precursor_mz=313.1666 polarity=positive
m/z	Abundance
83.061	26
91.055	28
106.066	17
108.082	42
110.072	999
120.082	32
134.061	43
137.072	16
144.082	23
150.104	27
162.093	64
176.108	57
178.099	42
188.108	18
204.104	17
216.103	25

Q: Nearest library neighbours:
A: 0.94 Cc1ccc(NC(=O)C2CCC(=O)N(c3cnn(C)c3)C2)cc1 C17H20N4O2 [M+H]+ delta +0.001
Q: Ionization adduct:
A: [M+H]+
Q: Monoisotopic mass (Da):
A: 312.1586
Q: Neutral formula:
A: C17H20N4O2
Q: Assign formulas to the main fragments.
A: 176.108 C11H14NO+; 162.093 C10H12NO+; 134.061 C8H8NO+; 110.072 C5H8N3+; 108.082 C7H10N+
Q: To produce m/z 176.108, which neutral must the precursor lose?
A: C6H7N3O
Q: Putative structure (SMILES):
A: Cc1ccccc1NC(=O)C1CCC(=O)N(c2cnn(C)c2)C1
Q: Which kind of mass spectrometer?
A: Bruker timsTOF Pro 2
Q: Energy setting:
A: 40 eV
Q: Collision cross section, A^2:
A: 180.2
